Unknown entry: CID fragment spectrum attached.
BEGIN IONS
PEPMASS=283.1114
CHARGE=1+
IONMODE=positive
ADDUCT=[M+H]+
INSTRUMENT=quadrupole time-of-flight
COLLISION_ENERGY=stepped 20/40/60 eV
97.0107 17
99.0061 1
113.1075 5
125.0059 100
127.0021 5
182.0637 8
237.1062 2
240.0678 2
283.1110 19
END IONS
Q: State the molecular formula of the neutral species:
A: C13H18N2O3S
Q: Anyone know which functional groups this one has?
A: carboxylic acid, amide, tertiary amine, thiophene
Q: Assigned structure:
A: Cc1cscc1C(=O)N1CCCN(CC(=O)O)CC1
